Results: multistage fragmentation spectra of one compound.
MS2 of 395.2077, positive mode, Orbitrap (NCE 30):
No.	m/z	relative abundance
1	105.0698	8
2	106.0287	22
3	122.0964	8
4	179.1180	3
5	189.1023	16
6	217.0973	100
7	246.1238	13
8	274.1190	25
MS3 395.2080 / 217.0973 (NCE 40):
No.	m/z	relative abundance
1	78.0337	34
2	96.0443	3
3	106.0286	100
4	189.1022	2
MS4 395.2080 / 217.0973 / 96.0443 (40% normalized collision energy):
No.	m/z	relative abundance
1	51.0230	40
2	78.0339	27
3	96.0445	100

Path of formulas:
C22H27N4O3+, minus C10H14N2O gives C12H13N2O2+, minus C7H7NO gives C5H6NO+
Q: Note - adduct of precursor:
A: [M+H]+
Q: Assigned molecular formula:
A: C22H26N4O3
Q: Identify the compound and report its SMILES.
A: O=C(CNC(=O)C1CCCN(C(=O)c2ccncc2)C1)NCCc1ccccc1
